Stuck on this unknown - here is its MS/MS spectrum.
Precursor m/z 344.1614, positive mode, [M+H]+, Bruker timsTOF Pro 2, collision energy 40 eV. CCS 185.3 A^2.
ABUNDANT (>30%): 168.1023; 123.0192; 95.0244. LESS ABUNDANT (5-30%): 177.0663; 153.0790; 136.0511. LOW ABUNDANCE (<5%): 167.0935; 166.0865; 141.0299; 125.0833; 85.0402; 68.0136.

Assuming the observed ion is [M+H]+, M is 344.1614 - 1.0073 = 343.1541 Da.
Neutral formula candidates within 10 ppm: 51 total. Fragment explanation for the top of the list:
C15H22FN3O5 -0.7 ppm, 99%
C18H21N3O4 +2.7 ppm, 99%
C12H22N7O3P +5.7 ppm, 100%
C11H18FN9O3 +7.2 ppm, 100%
Rather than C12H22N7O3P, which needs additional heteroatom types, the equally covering C18H21N3O4 is selected (+2.7 ppm, RDBE 10).
Can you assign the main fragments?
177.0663 C9H9N2O2+, loss of C9H13NO2
168.1023 C9H14NO2+, loss of C9H8N2O2
153.0790 C8H11NO2+, loss of C10H11N2O2
136.0511 C6H6N3O+, loss of C12H16O3
123.0192 C5H3N2O2+, loss of C13H19NO2
95.0244 C4H3N2O+, loss of C14H19NO3
Possible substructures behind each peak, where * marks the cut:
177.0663 *C(=O)c1cnc(OCC2CC2)cn1
168.1023 *N(C)c1cc(OC)cc(OC)c1
136.0511 *c1cnc(C(=O)N(*)C)cn1
123.0192 *Oc1cnc(C(*)=O)cn1
Structure: COc1cc(OC)cc(N(C)C(=O)c2cnc(OCC3CC3)cn2)c1 (C18H21N3O4).
